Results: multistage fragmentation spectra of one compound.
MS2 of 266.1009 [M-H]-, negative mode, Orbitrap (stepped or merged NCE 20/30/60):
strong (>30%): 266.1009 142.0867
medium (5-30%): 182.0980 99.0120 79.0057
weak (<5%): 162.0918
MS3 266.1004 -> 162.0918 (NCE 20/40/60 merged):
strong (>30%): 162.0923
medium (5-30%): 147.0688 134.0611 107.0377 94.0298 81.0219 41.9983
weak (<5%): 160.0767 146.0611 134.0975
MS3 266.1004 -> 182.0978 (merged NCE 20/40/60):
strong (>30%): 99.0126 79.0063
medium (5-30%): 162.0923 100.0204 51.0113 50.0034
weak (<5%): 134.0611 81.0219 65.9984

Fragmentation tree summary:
C11H15F3NO3- -(CH3F3O2)-> C10H12NO-
C11H15F3NO3- -(CH2F2O2)-> C10H13FNO-
Candidate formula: C11H16F3NO3. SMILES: CC1(C(=O)O)CCCN(C(=O)CCC(F)(F)F)C1.
